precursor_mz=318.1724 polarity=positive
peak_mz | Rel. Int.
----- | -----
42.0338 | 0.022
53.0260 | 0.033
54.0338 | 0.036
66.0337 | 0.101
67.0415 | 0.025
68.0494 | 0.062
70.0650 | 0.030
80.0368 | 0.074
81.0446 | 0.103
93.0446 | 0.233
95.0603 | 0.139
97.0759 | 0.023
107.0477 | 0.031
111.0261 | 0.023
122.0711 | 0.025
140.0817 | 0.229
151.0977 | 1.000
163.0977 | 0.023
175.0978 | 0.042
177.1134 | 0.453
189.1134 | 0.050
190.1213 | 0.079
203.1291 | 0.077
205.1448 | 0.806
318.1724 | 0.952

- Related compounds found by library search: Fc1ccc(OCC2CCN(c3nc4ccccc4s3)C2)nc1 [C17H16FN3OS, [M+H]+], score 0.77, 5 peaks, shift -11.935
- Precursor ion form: [M+H]+
- Composition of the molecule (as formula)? C16H20FN5O
- Key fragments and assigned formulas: 205.1448 C11H17N4+; 177.1134 C9H13N4+; 151.0977 C7H11N4+; 93.0446 C5H5N2+; 81.0446 C4H5N2+
- Elucidated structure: CN(C)c1ccnc(N2CCC(COc3ccc(F)cn3)C2)n1
- MS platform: Orbitrap ID-X, MSn scans merged into one pseudo-MS2
- Energy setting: NCE 20/40/45/60 merged
